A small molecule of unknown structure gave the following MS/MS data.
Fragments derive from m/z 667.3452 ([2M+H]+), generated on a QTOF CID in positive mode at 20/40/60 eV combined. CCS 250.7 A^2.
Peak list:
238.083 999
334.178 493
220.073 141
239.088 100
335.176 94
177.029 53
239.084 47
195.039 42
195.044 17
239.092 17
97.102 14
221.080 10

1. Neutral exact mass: 333.1689
2. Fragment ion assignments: 334.178 C17H24N3O4+; 238.083 C10H12N3O4+; 220.073 C10H10N3O3+
3. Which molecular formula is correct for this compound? C17H23N3O4
4. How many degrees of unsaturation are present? 8
5. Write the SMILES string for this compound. CC1CCCCC1OCCNC(=O)Cn1c(=O)oc2cccnc21
